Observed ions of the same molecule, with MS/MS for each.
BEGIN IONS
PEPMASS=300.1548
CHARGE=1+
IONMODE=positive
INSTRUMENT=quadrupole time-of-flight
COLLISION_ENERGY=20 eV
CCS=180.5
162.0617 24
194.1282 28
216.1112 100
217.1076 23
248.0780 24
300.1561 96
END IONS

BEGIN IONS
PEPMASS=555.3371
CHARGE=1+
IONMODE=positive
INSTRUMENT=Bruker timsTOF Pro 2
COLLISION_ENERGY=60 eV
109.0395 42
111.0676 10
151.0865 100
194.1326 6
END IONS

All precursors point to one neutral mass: 277.1656 from 300.1548 as [M+Na]+, 277.1649 from 555.3371 as [2M+H]+.
Which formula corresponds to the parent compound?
C12H19N7O
Fragment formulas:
from the [M+Na]+ precursor, 216.1112 C10H15N3NaO+, 194.1282 C10H16N3O+
Suggested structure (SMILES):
Cc1cc(C(=O)NC(C)c2nnnn2C)nn1C(C)C
